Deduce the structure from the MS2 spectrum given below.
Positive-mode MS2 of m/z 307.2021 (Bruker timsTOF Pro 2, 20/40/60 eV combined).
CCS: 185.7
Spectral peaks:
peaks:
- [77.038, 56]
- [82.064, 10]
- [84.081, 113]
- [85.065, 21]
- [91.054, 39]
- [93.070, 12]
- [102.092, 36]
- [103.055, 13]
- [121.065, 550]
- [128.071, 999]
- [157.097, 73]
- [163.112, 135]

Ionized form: [M+H]+. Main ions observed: 163.112 C11H15O+; 128.071 C6H10NO2+; 121.065 C8H9O+. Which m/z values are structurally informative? 91.054 = benzyl/tropylium; 77.038 = phenyl. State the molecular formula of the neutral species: C17H26N2O3. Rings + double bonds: 6. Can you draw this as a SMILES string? CCCOc1ccc(CNC(=O)N2CCCC2CO)c(C)c1. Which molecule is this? (2S)-2-(hydroxymethyl)-N-[(2-methyl-4-propoxyphenyl)methyl]pyrrolidine-1-carboxamide.
